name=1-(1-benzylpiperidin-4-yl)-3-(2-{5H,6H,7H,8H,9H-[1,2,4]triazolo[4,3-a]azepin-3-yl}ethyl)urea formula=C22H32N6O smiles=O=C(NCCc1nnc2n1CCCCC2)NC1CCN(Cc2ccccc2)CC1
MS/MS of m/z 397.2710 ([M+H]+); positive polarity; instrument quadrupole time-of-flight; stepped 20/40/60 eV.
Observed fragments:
91.0550 19 C7H7+
152.1190 17 C8H14N3+
164.1188 26 C9H14N3+
181.1455 100 C9H17N4+
191.1546 15 C12H19N2+
207.1245 94 C10H15N4O+
217.1346 11 C13H17N2O+
397.2723 17 C22H33N6O+
CCS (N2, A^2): 199.3
